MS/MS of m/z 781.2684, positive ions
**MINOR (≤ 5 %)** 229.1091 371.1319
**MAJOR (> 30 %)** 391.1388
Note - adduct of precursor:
[2M+H]+
Formula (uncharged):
C19H17F3N4O2
Functional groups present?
amide; benzene ring; trifluoromethyl
Propose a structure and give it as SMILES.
CCn1cnnc1-c1cccc(NC(=O)COc2cccc(C(F)(F)F)c2)c1
Which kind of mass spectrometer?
Bruker timsTOF Pro 2
Which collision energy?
stepped 20/40/60 eV
CCS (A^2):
266.3
